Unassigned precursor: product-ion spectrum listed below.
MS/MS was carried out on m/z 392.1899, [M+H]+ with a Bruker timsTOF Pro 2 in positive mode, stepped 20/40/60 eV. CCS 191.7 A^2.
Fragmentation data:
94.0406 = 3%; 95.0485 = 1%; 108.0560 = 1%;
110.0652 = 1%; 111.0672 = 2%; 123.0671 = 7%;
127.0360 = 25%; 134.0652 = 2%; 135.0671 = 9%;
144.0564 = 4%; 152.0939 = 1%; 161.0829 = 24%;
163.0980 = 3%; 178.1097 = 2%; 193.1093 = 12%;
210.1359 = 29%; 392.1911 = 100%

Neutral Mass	391.1820
Precursor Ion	C19H24F2N5O2+
Fragments	163.0980 C8H11N4+, 127.0360 C7H5F2+
Formula	C19H23F2N5O2
Rdbe	10
Groups	amide, methoxy, aniline nitrogen, benzene ring, pyrrolidine, pyrimidine, aryl fluoride
Smiles	COC1CN(c2ccnc(N)n2)CC1NC(=O)CCCc1cc(F)ccc1F
Name	rac-N-[(3R,4S)-1-(2-aminopyrimidin-4-yl)-4-methoxypyrrolidin-3-yl]-4-(2,5-difluorophenyl)butanamide
